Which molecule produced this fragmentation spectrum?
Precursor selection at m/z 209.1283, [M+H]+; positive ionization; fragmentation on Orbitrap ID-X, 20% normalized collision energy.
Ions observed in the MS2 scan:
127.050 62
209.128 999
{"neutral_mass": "208.1212", "precursor_ion": "C11H17N2O2+", "fragments": "127.050 C5H7N2O2+", "formula": "C11H16N2O2", "rdbe": "5", "groups": "carboxylic acid, pyrazole", "smiles": "Cn1cc(C(=O)O)c(C2CCCCC2)n1"}
